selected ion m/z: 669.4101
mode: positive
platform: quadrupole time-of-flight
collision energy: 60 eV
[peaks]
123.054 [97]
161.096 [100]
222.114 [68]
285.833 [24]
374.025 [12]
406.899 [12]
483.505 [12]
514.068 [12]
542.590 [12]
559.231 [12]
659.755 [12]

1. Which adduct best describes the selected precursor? [2M+H]+
2. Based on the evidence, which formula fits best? C17H26N4O3
3. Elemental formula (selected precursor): C34H53N8O6+
4. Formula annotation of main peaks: 222.114 C12H16NO3+; 161.096 C11H13O+; 123.054 C6H7N2O+
5. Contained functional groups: amide; piperidine; pyrazole
6. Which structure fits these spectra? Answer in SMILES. Cc1cc(C(=O)N2CCC(CC3OCCC3C(N)=O)CC2)n(C)n1
